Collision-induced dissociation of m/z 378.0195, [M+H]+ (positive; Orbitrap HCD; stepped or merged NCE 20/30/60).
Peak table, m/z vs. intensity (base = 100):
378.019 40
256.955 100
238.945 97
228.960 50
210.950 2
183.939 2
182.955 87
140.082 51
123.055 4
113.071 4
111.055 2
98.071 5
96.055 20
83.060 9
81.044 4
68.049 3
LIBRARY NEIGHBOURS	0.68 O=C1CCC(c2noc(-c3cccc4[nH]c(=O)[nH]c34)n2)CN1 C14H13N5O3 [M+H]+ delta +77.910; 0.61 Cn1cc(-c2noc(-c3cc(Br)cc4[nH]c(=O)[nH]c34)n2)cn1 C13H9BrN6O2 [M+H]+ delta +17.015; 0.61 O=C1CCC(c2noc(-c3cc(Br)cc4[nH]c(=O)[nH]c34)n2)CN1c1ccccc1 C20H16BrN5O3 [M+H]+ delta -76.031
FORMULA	C14H12BrN5O3
PRECURSOR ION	C14H13BrN5O3+
GROUPS	lactam; benzene ring; imidazole; aryl bromide
SMILES	c1c(Br)cc(-c2nc(C3CCC(=O)NC3)no2)c2[nH]c(=O)[nH]c12
